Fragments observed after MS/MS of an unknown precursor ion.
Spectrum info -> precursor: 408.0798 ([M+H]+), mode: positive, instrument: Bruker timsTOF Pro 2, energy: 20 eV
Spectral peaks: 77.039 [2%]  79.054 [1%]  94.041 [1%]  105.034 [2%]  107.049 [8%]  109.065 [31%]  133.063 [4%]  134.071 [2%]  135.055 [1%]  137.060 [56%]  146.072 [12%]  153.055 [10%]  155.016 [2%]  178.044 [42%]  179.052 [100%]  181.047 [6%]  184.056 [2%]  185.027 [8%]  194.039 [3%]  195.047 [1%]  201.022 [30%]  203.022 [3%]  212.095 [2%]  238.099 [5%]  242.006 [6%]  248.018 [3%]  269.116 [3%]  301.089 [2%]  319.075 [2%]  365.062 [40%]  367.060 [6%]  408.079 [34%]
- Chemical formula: C16H17N5O4S2
- SMILES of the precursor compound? COc1ccc(OC)c(S(=O)(=O)Nc2cccc(-n3nnnc3SC)c2)c1
- What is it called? 2,5-dimethoxy-N-{3-[5-(methylsulfanyl)-1H-1,2,3,4-tetrazol-1-yl]phenyl}benzene-1-sulfonamide
